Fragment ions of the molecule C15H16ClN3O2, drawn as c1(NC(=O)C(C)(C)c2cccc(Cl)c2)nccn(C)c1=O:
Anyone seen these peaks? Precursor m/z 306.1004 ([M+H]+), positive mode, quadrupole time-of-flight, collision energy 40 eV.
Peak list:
msms = [(98.072,3),(113.015,3),(125.016,100),(126.067,27),(153.047,78)]
Ion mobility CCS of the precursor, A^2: 171.6
